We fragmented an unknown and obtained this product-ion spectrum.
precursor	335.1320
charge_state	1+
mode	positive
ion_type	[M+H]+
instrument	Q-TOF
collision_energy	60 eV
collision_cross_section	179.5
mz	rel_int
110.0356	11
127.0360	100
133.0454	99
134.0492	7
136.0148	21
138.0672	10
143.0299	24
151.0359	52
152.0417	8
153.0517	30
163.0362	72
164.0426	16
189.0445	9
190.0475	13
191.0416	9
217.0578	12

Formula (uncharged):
C16H16F2N4O2
Write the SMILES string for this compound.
CCn1cc(NC(=O)C2CC2c2ccc(F)cc2F)c(C(N)=O)n1
Can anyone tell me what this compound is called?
rac-4-[(1R,2R)-2-(2,4-difluorophenyl)cyclopropaneamido]-1-ethyl-1H-pyrazole-3-carboxamide
